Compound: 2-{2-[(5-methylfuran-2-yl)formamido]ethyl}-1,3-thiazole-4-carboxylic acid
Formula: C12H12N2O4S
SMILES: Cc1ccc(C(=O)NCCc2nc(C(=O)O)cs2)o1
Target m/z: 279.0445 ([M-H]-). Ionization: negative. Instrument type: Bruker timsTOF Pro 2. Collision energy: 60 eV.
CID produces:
abundant (> 30 %) at m/z 65.997	81.034 [C5H5O-]	148.041.
less abundant (5–30 %) at m/z 105.022	124.041 [C6H6NO2-]	135.055.
Ion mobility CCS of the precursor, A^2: 186.6
